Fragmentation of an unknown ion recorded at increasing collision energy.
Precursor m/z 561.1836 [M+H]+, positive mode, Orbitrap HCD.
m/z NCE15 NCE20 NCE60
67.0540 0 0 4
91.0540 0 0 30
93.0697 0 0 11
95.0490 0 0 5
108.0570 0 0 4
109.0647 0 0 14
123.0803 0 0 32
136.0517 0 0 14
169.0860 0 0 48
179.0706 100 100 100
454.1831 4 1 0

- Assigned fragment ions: 179.0706 C10H11O3+, 136.0517 C8H8O2+, 123.0803 C8H11O+, 109.0647 C7H9O+, 93.0697 C7H9+, 91.0540 C7H7+
- Formula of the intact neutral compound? C26H32N4O6S2
- Predicted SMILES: CCNS(=O)(=O)NC(=O)c1csc(CN(CCCc2ccccc2)C(=O)c2cc(OC)c(C)c(OC)c2)n1
